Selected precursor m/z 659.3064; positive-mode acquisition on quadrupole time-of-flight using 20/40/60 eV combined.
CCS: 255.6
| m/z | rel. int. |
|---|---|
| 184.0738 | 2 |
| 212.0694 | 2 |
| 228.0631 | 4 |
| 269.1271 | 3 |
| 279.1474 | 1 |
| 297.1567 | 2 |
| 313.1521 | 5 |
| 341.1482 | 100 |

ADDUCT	[2M+Na]+
FORMULA	C17H22N2O4
FRAGMENTS	341.1482 C17H22N2NaO4+, 313.1521 C16H22N2NaO3+, 269.1271 C14H18N2NaO2+, 228.0631 C11H11NNaO3+
SMILES	O=C(O)C1c2ccccc2OCCN1CC(=O)N1CCCCC1
